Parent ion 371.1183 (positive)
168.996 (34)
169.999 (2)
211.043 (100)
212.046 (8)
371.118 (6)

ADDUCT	[M+H]+
NEUTRAL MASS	370.1100
FORMULA	C18H18N4O3S
PRECURSOR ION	C18H19N4O3S+
FRAGMENTS	211.043 C10H11O3S+; 168.996 C7H5O3S+
SMILES	CCCS(=O)(=O)c1ccccc1C(=O)Nc1cccc(-c2nnc[nH]2)c1
NAME	2-(propane-1-sulfonyl)-N-[3-(4H-1,2,4-triazol-3-yl)phenyl]benzamide
INSTRUMENT	Bruker timsTOF Pro 2
COLLISION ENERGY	20 eV
CCS	181.0
